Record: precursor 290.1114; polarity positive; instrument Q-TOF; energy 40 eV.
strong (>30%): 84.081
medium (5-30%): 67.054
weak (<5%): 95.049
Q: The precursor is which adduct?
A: [M+H]+
Q: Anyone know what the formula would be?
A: C12H14F3N3O2
Q: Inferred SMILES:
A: C(F)(F)(F)c1c[nH]c(=O)c(NC(=O)C2(N)CCCC2)c1
